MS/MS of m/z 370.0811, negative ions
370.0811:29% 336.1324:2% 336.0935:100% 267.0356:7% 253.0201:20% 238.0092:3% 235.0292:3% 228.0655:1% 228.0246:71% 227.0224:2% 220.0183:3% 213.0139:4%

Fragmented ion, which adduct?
[M-H]-
Formula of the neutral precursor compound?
C14H15F6N3S
Exercise: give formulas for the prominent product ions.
228.0246 C8H4F6N-; 213.0139 C8H3F6-
Which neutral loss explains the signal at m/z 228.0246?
C6H10N2S
Give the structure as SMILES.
c1(C(F)(F)F)cc(NC(=S)NCC2CCCN2)cc(C(F)(F)F)c1
Which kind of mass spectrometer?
Orbitrap ID-X
Energy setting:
stepped or merged NCE 20/30/60
